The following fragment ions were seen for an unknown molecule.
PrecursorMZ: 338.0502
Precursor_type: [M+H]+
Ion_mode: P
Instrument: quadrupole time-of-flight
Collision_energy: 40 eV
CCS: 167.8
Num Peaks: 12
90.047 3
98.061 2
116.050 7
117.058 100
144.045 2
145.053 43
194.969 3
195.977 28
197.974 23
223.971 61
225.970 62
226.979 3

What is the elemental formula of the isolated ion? C14H17BrN3O2+
Identify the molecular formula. C14H16BrN3O2
Which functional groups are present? amide; pyridine; pyrrolidine; aryl bromide
Connectivity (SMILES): c1(C2CC2)ncc(Br)cc1C(=O)N1CCC(C(N)=O)C1
